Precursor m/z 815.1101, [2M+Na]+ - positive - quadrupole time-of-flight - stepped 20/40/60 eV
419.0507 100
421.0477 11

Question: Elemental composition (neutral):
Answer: C17H12ClF3N4O2
